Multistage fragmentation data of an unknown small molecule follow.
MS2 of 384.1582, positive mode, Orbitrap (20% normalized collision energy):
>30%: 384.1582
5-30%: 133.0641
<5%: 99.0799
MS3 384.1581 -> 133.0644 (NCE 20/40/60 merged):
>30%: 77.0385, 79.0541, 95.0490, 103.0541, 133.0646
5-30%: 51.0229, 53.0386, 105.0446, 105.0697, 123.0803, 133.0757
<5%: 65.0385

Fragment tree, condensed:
C20H23ClN5O+ -(C11H14ClN5)-> C9H9O+
In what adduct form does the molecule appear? [M+H]+. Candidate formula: C20H22ClN5O. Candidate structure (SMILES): CCc1ccc(C(=O)N2CCCN(c3nnc4ccc(Cl)cn34)CC2)cc1. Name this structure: 1-{6-CHLORO-[1,2,4]TRIAZOLO[4,3-A]PYRIDIN-3-YL}-4-(4-ETHYLBENZOYL)-1,4-DIAZEPANE.
